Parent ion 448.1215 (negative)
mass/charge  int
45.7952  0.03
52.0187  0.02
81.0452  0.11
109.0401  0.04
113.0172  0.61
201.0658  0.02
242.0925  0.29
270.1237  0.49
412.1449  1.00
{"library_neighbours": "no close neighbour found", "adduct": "[M+Cl]-", "candidate_formulas": "C20H23N5O3S (-0.1 ppm), C11H25FN9O3PS (-0.4 ppm), C15H26F3N5OS2 (-2.4 ppm), C15H29ClF4NO3P (+2.7 ppm), C17H30ClFNO5P (-3.2 ppm); 67 CHNOPSFCl formulas within 5 ppm", "formula": "C20H23N5O3S", "fragments": "412.1449 C20H22N5O3S-; 270.1237 C15H16N3O2-; 242.0925 C13H12N3O2-; 113.0172 C4H5N2S-; 109.0401 C5H5N2O-; 81.0452 C4H5N2-", "smiles": "O=C1NC2(CCN(CC(=O)Nc3nc(C)cs3)CC2)C(=O)N1Cc1ccccc1", "instrument": "Orbitrap ID-X", "collision_energy": "NCE 15/20/60 merged"}
